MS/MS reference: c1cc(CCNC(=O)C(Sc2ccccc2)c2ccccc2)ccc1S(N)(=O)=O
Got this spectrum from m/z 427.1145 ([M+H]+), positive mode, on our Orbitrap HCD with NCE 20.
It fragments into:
199.0565 214
201.0688 108
236.1066 132
289.1003 178
317.0950 999
427.1145 23
